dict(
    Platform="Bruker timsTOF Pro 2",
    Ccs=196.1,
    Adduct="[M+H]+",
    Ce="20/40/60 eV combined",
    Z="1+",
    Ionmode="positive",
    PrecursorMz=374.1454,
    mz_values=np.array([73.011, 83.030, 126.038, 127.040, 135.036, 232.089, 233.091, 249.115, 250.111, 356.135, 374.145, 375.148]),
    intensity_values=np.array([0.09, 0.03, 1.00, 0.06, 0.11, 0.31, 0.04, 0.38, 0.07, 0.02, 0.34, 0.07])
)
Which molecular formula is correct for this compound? C18H20FN5OS. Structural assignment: CCCc1nc(C(=O)NCCc2ncc(C)s2)nn1-c1ccccc1F.
